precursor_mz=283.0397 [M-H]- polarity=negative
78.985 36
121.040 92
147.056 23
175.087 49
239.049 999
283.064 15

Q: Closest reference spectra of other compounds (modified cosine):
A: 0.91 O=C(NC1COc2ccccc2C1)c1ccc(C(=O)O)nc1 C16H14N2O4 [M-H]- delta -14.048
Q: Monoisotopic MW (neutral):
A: 284.0467
Q: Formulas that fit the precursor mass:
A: C10H18FO2PS2 (0.0 ppm), C11H12N2O5S (+1.0 ppm), C12H14ClN2O2P (-4.1 ppm), C17H7F3O (+7.3 ppm), C9H11F3N2O3S (+9.6 ppm); 52 CHNOPSFCl formulas within 10 ppm
Q: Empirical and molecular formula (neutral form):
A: C11H12N2O5S
Q: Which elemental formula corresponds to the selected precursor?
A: C11H11N2O5S-
Q: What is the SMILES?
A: O=C(O)c1cccc(C(=O)NC2CCS(=O)(=O)C2)n1
Q: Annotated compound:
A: 6-[(1,1-dioxo-1lambda6-thiolan-3-yl)carbamoyl]pyridine-2-carboxylic acid
Q: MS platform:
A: Bruker timsTOF Pro 2
Q: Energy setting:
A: stepped 20/40/60 eV
Q: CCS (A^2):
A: 168.8
